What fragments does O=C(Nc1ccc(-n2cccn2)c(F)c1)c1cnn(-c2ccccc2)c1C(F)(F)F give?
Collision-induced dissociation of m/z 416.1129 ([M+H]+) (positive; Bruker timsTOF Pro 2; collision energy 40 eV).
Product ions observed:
134.0398  2, 161.0515  6 C9H6FN2+, 178.0786  4, 179.0627  5,
200.0387  5, 204.0575  3 C10H7FN3O+, 219.0372  7 C11H5F2N2O+, 239.0435  100 C11H6F3N2O+,
301.0894  4, 328.0950  4, 329.0835  5 C19H10FN4O+, 338.0836  2,
356.0945  18 C20H11FN5O+, 376.1009  21 C20H12F2N5O+, 396.1064  7 C20H13F3N5O+, 416.1127  22 C20H14F4N5O+
